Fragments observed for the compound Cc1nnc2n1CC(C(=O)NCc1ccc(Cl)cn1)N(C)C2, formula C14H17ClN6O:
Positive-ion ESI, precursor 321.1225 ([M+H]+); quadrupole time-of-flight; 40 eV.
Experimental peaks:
Dominant [above 30% of base peak]	151.0984
Intermediate [5-30%]	82.0650,84.0555,96.0557,110.0711,123.0916,125.0827,126.0109,134.0714,150.0918,179.0936
Ion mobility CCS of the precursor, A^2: 174.7
